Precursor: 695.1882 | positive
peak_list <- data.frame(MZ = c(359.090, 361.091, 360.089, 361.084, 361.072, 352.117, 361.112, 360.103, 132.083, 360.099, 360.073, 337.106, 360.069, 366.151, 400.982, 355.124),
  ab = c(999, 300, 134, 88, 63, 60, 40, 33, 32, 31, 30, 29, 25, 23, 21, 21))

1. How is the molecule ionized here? [2M+Na]+
2. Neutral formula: C15H17ClN4O3
3. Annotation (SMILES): CNC(=O)C1CC(=O)N(C2CN(C(=O)c3cncc(Cl)c3)C2)C1
4. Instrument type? Bruker timsTOF Pro 2
5. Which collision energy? 40 eV
6. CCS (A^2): 249.6
